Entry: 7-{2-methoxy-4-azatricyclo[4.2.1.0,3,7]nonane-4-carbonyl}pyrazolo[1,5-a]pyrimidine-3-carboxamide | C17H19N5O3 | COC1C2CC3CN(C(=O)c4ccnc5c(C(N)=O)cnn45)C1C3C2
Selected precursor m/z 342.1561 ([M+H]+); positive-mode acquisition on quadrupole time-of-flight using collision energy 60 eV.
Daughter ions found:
large (>30%) | 79.055; 91.054; 105.071; 146.036
medium (5-30%) | 77.040; 103.055; 120.081; 325.128
